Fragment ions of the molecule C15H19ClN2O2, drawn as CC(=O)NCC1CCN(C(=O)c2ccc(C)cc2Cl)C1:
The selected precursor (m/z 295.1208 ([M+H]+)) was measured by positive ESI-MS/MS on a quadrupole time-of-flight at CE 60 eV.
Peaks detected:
153.012|40 "C8H6ClO+"; 125.016|100 "C7H6Cl+"; 99.000|20; 90.047|9 "C7H6+"; 89.039|35 "C7H5+"
CCS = 163.7
